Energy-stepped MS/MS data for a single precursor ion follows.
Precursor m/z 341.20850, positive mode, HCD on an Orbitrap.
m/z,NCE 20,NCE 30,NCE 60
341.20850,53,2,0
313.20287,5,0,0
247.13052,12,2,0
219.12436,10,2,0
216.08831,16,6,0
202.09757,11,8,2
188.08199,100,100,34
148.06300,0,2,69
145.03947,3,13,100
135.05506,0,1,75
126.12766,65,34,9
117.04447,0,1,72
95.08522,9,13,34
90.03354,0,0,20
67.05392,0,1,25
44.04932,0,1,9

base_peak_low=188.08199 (C10H10N3O+); base_peak_high=145.03947 (C8H5N2O+)
1. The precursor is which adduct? [M+H]+
2. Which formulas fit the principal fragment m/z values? 247.13052 C11H15N6O+, 216.08831 C10H10N5O+, 202.09757 C11H12N3O+, 188.08199 C10H10N3O+, 148.06300 C8H8N2O+, 145.03947 C8H5N2O+, 135.05506 C7H7N2O+, 126.12766 C8H16N+
3. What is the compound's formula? C18H24N6O
4. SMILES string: CN1CCN(C(=O)c2cncc(-n3ccnn3)c2)C2(CCCCC2)C1
